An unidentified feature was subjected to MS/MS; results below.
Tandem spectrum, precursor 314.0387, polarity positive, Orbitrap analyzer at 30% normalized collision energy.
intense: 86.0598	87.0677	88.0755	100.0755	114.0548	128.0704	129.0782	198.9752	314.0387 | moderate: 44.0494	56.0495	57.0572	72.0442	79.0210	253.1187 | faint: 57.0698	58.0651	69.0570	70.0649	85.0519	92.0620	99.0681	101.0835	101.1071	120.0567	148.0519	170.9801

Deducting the [M+H]+ adduct from the precursor gives 314.0387 - 1.0073 = 313.0314 Da.
The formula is C13H16BrNO3 (+0.2 ppm, RDBE 6).
Subformula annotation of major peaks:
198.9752 C8H8BrO+, loss of C5H9NO2
129.0782 C6H11NO2+, loss of C7H6BrO
128.0704 C6H10NO2+, loss of C7H7BrO
100.0755 C5H10NO+, loss of C8H7BrO2; methylene-morpholinium
88.0755 C4H10NO+, loss of C9H7BrO2
87.0677 C4H9NO+, loss of C9H8BrO2
86.0598 C4H8NO+, loss of C9H9BrO2
Structural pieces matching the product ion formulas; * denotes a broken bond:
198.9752 *COc1ccc(C)cc1Br
129.0782 *CC(=O)N1CCOCC1
128.0704 *CC(=O)N1CCOCC1
88.0755 *N1CCOCC1
Candidate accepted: Cc1ccc(OCC(=O)N2CCOCC2)c(Br)c1, C13H16BrNO3.
